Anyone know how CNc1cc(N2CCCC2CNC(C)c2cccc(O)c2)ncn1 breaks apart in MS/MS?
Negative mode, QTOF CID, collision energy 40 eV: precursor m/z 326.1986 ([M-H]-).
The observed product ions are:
m=81.048;h=2 / m=91.029;h=3 [C5H3N2-] / m=119.050;h=100 [C8H7O-] / m=120.059;h=17 / m=121.066;h=16 / m=134.061;h=3 [C8H8NO-] / m=135.067;h=15 [C6H7N4-] / m=136.086;h=3 [C7H10N3-] / m=148.077;h=8 / m=324.178;h=2 / m=326.198;h=62
